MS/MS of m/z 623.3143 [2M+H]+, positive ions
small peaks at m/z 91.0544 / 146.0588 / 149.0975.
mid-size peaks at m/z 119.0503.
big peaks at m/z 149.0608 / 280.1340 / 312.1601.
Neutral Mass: 311.1521
Formula: C19H21NO3
Precursor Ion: C38H43N2O6+
Fragments: 312.1601 C19H22NO3+, 280.1340 C18H18NO2+, 149.0608 C9H9O2+
Diagnostic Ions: 91.0544 = benzyl/tropylium
Smiles: COCc1ccccc1C(=O)N1CCc2cccc(OC)c2C1
Instrument: Bruker timsTOF Pro 2
Collision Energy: 20/40/60 eV combined
Ccs: 246.9
